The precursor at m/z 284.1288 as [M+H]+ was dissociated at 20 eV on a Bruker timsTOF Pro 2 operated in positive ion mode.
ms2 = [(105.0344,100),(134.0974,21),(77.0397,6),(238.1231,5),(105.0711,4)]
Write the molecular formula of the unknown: C17H17NO3. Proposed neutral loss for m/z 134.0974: C8H6O3. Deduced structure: O=C(O)CN(CCc1ccccc1)C(=O)c1ccccc1.
